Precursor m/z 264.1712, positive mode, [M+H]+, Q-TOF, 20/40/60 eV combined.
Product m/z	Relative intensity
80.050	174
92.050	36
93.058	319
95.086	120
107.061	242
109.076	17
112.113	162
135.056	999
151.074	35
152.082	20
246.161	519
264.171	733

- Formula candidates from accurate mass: C7H21N9S (-0.5 ppm), C14H21N3O2 (+2.1 ppm), C11H22FN3O3 (-2.3 ppm), C9H22ClN7 (+5.3 ppm), C7H18FN9O (+7.9 ppm); 7 CHNOPSFCl formulas within 10 ppm
- Assigned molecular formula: C14H21N3O2
- Annotated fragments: 246.161 C14H20N3O+; 135.056 C7H7N2O+; 112.113 C7H14N+; 107.061 C6H7N2+; 95.086 C7H11+; 93.058 C6H7N+; 92.050 C6H6N+; 80.050 C5H6N+
- Substructure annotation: alcohol, urea, pyridine
- Canonical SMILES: O=C(NCc1ccncc1)NCC1(O)CCCCC1
